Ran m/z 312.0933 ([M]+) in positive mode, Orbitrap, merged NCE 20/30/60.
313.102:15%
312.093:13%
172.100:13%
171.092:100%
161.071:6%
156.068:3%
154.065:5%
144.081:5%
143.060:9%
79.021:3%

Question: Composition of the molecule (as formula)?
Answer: C17H16N2O2S
Question: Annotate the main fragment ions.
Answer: 172.100 C11H12N2+, 171.092 C11H11N2+, 143.060 C9H7N2+
Question: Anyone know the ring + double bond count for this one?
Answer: 11
Question: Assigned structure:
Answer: Nc1cccc2c1c1c(n2S(=O)(=O)c2ccccc2)CCC1
